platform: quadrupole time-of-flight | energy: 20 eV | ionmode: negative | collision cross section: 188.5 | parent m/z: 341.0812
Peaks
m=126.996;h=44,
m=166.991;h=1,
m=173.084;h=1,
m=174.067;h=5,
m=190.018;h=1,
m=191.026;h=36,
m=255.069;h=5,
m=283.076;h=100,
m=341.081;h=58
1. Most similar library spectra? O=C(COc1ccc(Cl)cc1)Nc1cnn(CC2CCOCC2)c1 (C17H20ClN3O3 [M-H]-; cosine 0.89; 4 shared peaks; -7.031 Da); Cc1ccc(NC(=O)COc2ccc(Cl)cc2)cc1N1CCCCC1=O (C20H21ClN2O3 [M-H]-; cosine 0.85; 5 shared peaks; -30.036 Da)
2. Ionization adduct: [M-H]-
3. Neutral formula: C17H15ClN4O2
4. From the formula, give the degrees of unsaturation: 12
5. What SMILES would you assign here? O=C(COc1ccc(Cl)cc1)Nc1ccn(Cc2ccncc2)n1
6. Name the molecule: 2-(4-chlorophenoxy)-N-{1-[(pyridin-4-yl)methyl]-1H-pyrazol-3-yl}acetamide
